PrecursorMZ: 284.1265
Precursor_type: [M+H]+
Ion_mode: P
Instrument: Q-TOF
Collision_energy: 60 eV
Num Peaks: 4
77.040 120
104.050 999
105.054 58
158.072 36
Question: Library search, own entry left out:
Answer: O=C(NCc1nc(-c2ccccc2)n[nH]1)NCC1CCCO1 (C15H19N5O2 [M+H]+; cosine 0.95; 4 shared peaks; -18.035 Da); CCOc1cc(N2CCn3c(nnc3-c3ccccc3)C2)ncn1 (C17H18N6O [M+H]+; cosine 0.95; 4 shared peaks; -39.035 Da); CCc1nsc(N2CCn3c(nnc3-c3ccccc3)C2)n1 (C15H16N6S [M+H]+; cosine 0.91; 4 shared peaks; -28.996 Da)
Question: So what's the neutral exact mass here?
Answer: 283.1182
Question: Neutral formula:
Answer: C13H13N7O
Question: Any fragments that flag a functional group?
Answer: 77.040 = phenyl
Question: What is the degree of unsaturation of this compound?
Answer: 11
Question: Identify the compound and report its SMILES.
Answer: O=C(NCc1nc(-c2ccccc2)n[nH]1)Nc1cn[nH]c1
Question: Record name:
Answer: 3-[(3-phenyl-1H-1,2,4-triazol-5-yl)methyl]-1-(1H-pyrazol-4-yl)urea
